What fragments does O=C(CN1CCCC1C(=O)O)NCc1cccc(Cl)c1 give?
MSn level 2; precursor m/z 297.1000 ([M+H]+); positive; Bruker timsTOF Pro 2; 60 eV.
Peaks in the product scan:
peaks <- data.frame(mz = c(100.077, 125.016, 82.067, 70.067, 128.072, 89.040, 99.000, 84.082, 80.050, 110.061),
  rel = c(100, 91, 56, 43, 18, 10, 7, 5, 4, 2))
